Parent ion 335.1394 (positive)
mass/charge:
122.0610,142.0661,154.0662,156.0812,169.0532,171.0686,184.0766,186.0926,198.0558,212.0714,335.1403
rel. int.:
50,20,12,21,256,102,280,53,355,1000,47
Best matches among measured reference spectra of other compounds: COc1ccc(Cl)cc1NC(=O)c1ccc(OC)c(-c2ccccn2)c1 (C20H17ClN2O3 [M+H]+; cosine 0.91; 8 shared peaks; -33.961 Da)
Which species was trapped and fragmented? [M+H]+
What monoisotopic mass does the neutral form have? 334.1317
Formulas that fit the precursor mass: C20H18N2O3 (+1.1 ppm), C12H22F4N2O2S (-5.1 ppm), C11H23N6O2PS (-5.9 ppm); 65 CHNOPSFCl formulas within 10 ppm
Identify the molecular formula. C20H18N2O3
Parent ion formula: C20H19N2O3+
Which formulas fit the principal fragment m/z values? 212.0714 C13H10NO2+, 198.0558 C12H8NO2+, 184.0766 C12H10NO+, 171.0686 C11H9NO+, 169.0532 C11H7NO+
Neutral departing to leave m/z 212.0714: C7H9NO
SMILES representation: COc1ccc(C(=O)Nc2ccc(O)c(C)c2)cc1-c1ccccn1
Which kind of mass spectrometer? Bruker timsTOF Pro 2
Which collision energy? 40 eV
CCS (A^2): 189.2
